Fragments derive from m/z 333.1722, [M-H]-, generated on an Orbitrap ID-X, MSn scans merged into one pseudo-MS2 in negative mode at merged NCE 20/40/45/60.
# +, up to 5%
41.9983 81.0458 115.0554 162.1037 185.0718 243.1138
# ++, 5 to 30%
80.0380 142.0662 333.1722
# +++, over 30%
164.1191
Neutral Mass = 334.1794
Precursor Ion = C20H21N4O-
Formula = C20H22N4O
Rdbe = 12
Smiles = O=C(c1ccc(-c2ccccc2)[nH]1)N1CCC(Cc2ncc[nH]2)CC1
Name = 4-[(1H-imidazol-2-yl)methyl]-1-(5-phenyl-1H-pyrrole-2-carbonyl)piperidine
